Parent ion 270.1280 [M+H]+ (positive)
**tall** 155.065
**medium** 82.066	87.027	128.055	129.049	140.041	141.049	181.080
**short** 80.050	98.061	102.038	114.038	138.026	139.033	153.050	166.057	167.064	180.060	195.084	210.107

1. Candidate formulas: C9H20FN3O3S (-0.8 ppm), C20H15N (+1.0 ppm), C12H19N3O2S (+3.4 ppm), C10H21FNO4P (+5.6 ppm), C7H20ClN7S (+6.6 ppm); 19 CHNOPSFCl formulas within 10 ppm
2. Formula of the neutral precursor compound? C12H19N3O2S
3. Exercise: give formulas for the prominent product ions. 181.080 C9H13N2S+; 155.065 C7H11N2S+; 140.041 C6H8N2S+; 129.049 C5H9N2S+; 82.066 C5H8N+
4. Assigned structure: C(CN1CCN(c2ncc(CC)s2)CC1)C(=O)O
5. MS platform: Bruker timsTOF Pro 2
6. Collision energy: 40 eV
7. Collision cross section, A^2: 163.7
